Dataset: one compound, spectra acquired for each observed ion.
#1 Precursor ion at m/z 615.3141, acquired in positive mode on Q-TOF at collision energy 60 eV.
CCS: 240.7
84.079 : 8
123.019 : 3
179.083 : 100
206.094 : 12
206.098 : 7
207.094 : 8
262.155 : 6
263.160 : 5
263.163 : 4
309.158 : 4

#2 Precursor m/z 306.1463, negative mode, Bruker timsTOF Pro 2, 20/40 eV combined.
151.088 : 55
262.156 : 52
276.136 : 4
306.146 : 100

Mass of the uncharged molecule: 307.1534 from 615.3141 as [2M+H]+; 307.1536 from 306.1463 as [M-H]-.
FORMULA: C15H21N3O4
FRAGMENTS: from the [2M+H]+ precursor, 262.155 C14H20N3O2+, 206.094 C10H12N3O2+, 179.083 C9H11N2O2+, 123.019 C5H3N2O2+, 84.079 C5H10N+
SMILES: CCCCn1nc(C(=O)N2CCC(C)(C(=O)O)C2)ccc1=O
